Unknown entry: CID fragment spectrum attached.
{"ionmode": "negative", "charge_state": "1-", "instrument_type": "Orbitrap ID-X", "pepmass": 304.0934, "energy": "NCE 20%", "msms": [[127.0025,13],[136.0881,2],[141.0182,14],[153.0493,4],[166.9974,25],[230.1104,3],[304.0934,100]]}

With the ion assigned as [M-H]-, the free molecule has mass 304.0934 + 1.0073 = 305.1007.
Filtering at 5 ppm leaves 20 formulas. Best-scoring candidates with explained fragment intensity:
C12H17F2N3O2S -0.9 ppm, 100%
C13H21FNO2PS -2.6 ppm, 92%
C15H16FN3OS +2.8 ppm, 100%
In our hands C15H16FN3OS and C12H17F2N3O2S covered the product ions equally; we went with C15H16FN3OS (+2.8 ppm, RDBE 9).
Diagnostic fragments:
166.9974 C8H4FOS-, loss of C7H11N3
141.0182 C7H6FS-, loss of C8H9N3O
127.0025 C6H4FS-, loss of C9H11N3O
Solution: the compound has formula C15H16FN3OS and SMILES Cn1nc2c(c1NC(=O)CSc1ccc(F)cc1)CCC2.
